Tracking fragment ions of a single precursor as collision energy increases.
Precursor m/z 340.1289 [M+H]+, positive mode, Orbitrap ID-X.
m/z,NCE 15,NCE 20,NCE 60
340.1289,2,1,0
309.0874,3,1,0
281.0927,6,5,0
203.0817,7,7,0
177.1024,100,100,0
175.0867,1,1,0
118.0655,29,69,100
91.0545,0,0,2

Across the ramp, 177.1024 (C10H13N2O+) is the base peak at the low end and 118.0655 (C8H8N+) at the high end.
Give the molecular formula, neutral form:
C18H17N3O4
Which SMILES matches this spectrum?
c1cccc2c1CC(C(=O)NC)N2C(=O)Nc1ccc2c(c1)OCO2
